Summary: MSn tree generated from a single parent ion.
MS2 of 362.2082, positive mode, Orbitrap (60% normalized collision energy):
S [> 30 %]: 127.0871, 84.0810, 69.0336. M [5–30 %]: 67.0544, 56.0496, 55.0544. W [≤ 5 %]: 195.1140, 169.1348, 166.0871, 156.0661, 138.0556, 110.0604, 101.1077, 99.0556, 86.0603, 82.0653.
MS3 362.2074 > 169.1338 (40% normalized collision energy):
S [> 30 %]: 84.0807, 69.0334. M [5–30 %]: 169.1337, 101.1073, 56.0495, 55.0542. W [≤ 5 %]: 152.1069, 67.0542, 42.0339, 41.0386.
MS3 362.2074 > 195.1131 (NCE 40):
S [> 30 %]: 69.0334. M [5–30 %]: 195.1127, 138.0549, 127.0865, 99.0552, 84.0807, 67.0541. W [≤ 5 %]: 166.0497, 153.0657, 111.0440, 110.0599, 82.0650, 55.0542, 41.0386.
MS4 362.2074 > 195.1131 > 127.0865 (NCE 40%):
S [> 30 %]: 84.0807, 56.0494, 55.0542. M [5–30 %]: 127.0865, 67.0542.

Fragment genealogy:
C19H28N3O4+ -(C10H11NO3)-> C9H17N2O+
C19H28N3O4+ -(C9H13NO2)-> C10H15N2O2+ -(C4H4O)-> C6H11N2O+
What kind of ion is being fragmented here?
[M+H]+
Molecular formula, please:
C19H27N3O4
Annotated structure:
CCOc1cc(NC(=O)N2CCC(NC(=O)C3CC3)CC2)ccc1OC
